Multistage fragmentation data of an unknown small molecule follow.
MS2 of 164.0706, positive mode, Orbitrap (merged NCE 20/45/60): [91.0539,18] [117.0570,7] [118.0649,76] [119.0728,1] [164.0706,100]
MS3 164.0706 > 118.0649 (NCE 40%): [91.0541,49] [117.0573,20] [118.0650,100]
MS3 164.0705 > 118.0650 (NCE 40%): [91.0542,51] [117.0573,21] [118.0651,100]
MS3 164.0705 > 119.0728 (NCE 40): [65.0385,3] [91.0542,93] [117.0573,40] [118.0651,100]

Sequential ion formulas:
C9H10NO2+ -(CH2O2)-> C8H8N+
C9H10NO2+ -(CH2O2)-> C8H8N+
C9H10NO2+ -(CHO2)-> C8H9N+
Question: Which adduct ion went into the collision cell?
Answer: [M+H]+
Question: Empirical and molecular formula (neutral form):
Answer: C9H9NO2
Question: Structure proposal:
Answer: O=C(O)C1Cc2ccncc2C1
